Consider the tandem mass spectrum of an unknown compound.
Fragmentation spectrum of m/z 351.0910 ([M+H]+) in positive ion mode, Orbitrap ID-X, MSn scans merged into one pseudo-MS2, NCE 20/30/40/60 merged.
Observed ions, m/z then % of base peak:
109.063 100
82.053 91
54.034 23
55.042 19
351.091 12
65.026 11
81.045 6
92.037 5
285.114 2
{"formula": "C18H14N4O2S", "smiles": "N#Cc1ccc(-c2ccc(S(=O)(=O)Nc3cccc(N)n3)cc2)cc1"}
